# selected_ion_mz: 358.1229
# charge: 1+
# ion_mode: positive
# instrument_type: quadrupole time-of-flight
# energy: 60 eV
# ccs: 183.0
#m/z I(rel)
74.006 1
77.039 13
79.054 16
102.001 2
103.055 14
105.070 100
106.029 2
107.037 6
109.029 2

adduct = [M+H]+
fragments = 105.070 C8H9+, 103.055 C8H7+, 79.054 C6H7+, 77.039 C6H5+
formula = C18H19N3O3S
smiles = Cc1occc1-c1nnc(SCCC(=O)NCCc2ccccc2)o1
